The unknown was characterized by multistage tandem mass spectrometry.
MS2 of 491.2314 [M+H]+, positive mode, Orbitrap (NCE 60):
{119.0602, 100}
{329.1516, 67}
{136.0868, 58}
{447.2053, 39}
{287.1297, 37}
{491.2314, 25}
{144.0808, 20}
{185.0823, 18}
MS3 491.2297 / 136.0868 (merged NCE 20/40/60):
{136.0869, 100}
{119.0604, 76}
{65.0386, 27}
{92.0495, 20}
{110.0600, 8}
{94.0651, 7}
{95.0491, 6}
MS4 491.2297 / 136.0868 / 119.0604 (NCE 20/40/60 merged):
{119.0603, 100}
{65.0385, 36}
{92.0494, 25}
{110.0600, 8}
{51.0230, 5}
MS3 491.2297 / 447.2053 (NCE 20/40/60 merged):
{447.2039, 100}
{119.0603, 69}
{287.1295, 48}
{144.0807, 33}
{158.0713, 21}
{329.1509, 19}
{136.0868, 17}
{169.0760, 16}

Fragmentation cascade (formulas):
C28H27N8O+, minus C2H4O gives C26H23N8+
{"formula": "C28H26N8O", "smiles": "Cc1ccc(-c2ncn(-c3ccc(Nc4nccc(-c5cccc(N6CCOCC6)c5)n4)cc3)n2)cn1"}
